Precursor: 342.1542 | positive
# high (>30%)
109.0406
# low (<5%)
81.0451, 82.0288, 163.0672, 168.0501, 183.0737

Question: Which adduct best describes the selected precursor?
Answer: [M+H]+
Question: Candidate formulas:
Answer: C15H18F3N5O (+1.7 ppm), C11H20N9O2P (-2.4 ppm), C14H29Cl2N3S (+2.9 ppm), C10H25ClN7O2P (-7.8 ppm); 43 CHNOPSFCl formulas within 10 ppm
Question: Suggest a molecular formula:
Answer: C15H18F3N5O
Question: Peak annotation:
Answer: 109.0406 C5H5N2O+
Question: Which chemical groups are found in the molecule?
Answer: amide, imidazole, pyrazole, trifluoromethyl
Question: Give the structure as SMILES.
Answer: C(C1CCc2nc(C(F)(F)F)cn2C1)N(C)C(=O)c1cnn(C)c1
Question: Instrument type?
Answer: Bruker timsTOF Pro 2
Question: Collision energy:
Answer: 60 eV
Question: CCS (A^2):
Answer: 174.8
